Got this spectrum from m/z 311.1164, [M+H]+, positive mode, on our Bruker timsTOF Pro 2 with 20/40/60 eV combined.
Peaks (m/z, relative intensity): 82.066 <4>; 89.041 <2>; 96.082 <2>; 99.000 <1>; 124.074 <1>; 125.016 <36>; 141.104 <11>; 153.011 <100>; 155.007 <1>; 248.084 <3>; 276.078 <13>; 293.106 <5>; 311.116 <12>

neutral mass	310.1084
precursor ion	C15H20ClN2O3+
fragments	293.106 C15H18ClN2O2+; 276.078 C15H15ClNO2+; 153.011 C8H6ClO+; 141.104 C7H13N2O+; 125.016 C7H6Cl+
neutral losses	H2O (water) to 293.106
diagnostic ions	125.016 = chlorobenzyl
formula	C15H19ClN2O3
rdbe	7
groups	amide, alcohol, benzene ring, piperidine, aryl chloride
smiles	C1CCN(C(=O)c2ccc(Cl)cc2C)CC1(O)CC(N)=O
name	2-[1-(4-chloro-2-methylbenzoyl)-3-hydroxypiperidin-3-yl]acetamide
